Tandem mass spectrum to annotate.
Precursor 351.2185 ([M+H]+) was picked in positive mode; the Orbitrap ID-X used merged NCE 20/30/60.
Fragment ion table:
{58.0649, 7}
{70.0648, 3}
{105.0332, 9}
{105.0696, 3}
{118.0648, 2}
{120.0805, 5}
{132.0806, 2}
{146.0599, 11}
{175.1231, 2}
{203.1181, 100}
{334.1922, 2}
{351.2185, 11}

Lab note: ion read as [M+H]+, so M = 351.2185 - 1.0073 = 350.2112 Da.
Tolerance 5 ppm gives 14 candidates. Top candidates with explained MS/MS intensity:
C21H26N4O +1.6 ppm, 100%
C18H27FN4O2 -1.7 ppm, 100%
C19H31N2O2P -3.1 ppm, 100%
Fragment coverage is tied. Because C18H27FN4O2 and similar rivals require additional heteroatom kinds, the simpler C21H26N4O is chosen (+1.6 ppm; RDBE 11).
Annotated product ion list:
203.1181 C12H15N2O+, loss of C9H12N2
146.0599 C9H8NO+, loss of C12H19N3
120.0805 C8H10N+, loss of C13H17N3O
105.0332 C7H5O+, loss of C14H22N4; benzoyl
58.0649 C3H8N+, loss of C18H19N3O
Fragment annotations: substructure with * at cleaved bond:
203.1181 *C(=O)c1ccc(N2CCN(C)CC2)cc1
105.0332 *C(=O)c1ccc(*)cc1
58.0649 *C1CC1N
This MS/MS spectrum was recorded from C1CN(C)CCN1c1ccc(C(=O)Nc2ccc(C3CC3N)cc2)cc1, which has the formula C21H26N4O.
Stereochemistry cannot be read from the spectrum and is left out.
